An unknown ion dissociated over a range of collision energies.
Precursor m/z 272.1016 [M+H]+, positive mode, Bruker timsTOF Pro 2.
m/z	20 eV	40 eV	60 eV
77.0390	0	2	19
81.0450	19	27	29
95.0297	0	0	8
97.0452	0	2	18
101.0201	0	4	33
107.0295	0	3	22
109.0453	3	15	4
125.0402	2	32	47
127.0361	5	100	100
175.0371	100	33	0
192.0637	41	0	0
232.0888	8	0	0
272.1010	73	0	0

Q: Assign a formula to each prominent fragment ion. 192.0637 C8H9F3NO+; 175.0371 C8H6F3O+; 125.0402 C7H6FO+; 109.0453 C7H6F+; 107.0295 C7H4F+; 97.0452 C6H6F+; 81.0450 C4H5N2+; 77.0390 C6H5+. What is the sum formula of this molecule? C12H12F3N3O. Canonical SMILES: Fc1cccc(OC(F)F)c1CNCc1cc[nH]n1. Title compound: {[2-(difluoromethoxy)-6-fluorophenyl]methyl}[(1H-pyrazol-3-yl)methyl]amine.
